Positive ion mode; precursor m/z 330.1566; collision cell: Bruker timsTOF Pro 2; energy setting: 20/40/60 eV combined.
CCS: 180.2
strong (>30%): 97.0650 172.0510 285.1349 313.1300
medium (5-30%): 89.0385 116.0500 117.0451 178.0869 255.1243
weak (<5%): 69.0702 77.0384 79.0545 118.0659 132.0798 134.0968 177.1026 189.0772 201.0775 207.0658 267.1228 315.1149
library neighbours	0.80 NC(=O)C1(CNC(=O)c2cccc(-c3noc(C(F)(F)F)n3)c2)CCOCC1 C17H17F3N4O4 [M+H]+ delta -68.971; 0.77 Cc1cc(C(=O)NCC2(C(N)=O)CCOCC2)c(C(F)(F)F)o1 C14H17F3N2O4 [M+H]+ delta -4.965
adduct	[M+H]+
candidate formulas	C16H19N5O3 (+1.6 ppm), C10H24ClN5O5 (+8.3 ppm), C14H29Cl2NO3 (-9.5 ppm); 40 CHNOPSFCl formulas within 10 ppm
formula	C16H19N5O3
smiles	NC(=O)C1(CNC(=O)c2cnn(-c3ccccc3)n2)CCOCC1
